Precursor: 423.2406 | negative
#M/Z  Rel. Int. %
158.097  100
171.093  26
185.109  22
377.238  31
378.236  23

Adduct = [M+HCOO]-
Formula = C23H30N4O
Fragments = 377.238 C23H29N4O-; 171.093 C11H11N2-; 158.097 C11H12N-
Neutral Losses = CH2O2 (formic acid from the adduct) to 377.238
Smiles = CC1(C)CC(NC(=O)NCC2CCN(c3ccncc3)CC2)c2ccccc21
Instrument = Bruker timsTOF Pro 2
Collision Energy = 40 eV
Ccs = 230.9
